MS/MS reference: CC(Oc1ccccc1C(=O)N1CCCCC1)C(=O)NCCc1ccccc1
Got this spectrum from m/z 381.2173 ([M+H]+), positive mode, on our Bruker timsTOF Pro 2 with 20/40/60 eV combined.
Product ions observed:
# HIGH (above 30% of base peak)
105.0700 / 148.1126 / 381.2184
# MID (5-30%)
86.0961 / 112.1123 / 232.1333 / 268.1336 / 296.1284
# LOW (below 5%)
77.0382 / 79.0539 / 103.0545 / 121.0287 / 131.0859 / 206.1180 / 260.1285
CCS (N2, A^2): 194.5
